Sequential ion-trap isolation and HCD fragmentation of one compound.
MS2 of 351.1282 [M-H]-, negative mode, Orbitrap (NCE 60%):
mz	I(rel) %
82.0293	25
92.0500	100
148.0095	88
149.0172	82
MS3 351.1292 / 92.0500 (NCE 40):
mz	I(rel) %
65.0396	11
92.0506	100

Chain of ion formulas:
C19H19N4OS-, minus C13H13N3OS gives C6H6N-
Provide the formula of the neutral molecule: C19H20N4OS. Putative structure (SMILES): O=C(CN1CCN(c2nc3ccccc3s2)CC1)Nc1ccccc1.
